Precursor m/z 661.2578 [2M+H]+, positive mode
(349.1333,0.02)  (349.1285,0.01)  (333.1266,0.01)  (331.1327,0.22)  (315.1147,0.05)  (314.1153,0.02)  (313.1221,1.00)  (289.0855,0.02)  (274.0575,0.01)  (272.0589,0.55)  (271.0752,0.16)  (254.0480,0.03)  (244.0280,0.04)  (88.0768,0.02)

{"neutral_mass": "330.1249", "formula": "C14H22N2O5S", "precursor_ion": "C28H45N4O10S2+", "fragments": "272.0589 C11H14NO5S+, 254.0480 C11H12NO4S+", "name": "N-(3-hydroxypropyl)-2-{4-[(propan-2-yl)sulfamoyl]phenoxy}acetamide", "smiles": "CC(C)NS(=O)(=O)c1ccc(OCC(=O)NCCCO)cc1", "instrument": "Bruker timsTOF Pro 2", "collision_energy": "40 eV", "ccs": "237.8"}
